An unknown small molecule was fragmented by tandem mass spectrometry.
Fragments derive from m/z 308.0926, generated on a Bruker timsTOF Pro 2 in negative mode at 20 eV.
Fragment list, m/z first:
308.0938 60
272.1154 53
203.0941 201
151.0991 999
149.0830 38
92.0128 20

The [M-H]- assignment implies a neutral mass of 308.0926 + 1.0073 = 309.0999 Da.
10 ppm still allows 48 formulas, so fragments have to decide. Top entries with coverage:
C13H16ClN5O2 +2.0 ppm, 100%
C11H21ClN3O3P -3.3 ppm, 100%
C12H21Cl2N3O2 -3.9 ppm, 98%
C8H17Cl2N9 +4.8 ppm, 100%
Coverage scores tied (C13H16ClN5O2, C8H17Cl2N9); formula set to C13H16ClN5O2 (+2.0 ppm, RDBE 8).
Consistent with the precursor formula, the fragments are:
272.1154 C13H14N5O2-, loss of hydrogen chloride (ClH)
151.0991 C7H11N4-, loss of C6H4ClNO2
149.0830 C7H9N4-, loss of C6H6ClNO2
The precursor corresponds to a C13H16ClN5O2 species with structure Cc1noc(Cl)c1CC(=O)N1CCCC(c2nnc[nH]2)C1.
